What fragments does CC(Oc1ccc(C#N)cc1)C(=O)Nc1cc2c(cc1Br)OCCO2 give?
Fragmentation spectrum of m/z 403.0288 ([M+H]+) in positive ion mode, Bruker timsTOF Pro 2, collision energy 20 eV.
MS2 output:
peakList = [(146.0607,17),(205.0741,54),(229.9819,15),(255.9962,4),(284.9999,6),(324.1107,100),(403.0289,18)]
Ion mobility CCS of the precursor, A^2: 189.8
